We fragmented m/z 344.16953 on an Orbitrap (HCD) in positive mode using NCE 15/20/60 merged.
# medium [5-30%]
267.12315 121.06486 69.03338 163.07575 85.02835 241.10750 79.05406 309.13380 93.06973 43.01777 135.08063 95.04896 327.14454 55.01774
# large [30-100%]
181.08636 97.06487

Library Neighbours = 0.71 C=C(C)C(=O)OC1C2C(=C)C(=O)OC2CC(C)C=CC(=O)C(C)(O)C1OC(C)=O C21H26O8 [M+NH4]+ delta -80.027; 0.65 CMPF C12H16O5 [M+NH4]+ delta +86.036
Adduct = [M+NH4]+
Neutral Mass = 326.1366
Formula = C16H22O7
Smiles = CC=CC(=O)OC1C=CC(O)C(OC(C)=O)CCC(=O)OC1C
